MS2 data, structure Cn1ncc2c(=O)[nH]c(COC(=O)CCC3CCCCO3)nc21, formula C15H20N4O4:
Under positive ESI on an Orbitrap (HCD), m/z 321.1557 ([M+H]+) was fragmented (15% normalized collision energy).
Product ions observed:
81.0696 22 C6H9+
95.0852 37 C7H11+
123.0801 218 C8H11O+
141.0907 999 C8H13O2+
303.1453 99 C15H19N4O3+
321.1556 47 C15H21N4O4+
